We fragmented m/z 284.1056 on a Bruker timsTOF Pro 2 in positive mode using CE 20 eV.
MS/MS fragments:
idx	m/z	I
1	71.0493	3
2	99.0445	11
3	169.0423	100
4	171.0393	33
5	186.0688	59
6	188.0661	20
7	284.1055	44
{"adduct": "[M+H]+", "precursor_ion": "C14H19ClNO3+", "fragments": "186.0688 C9H13ClNO+; 169.0423 C9H10ClO+; 99.0445 C5H7O2+", "formula": "C14H18ClNO3", "smiles": "COc1ccc(CCNC(=O)C2CCOC2)c(Cl)c1"}
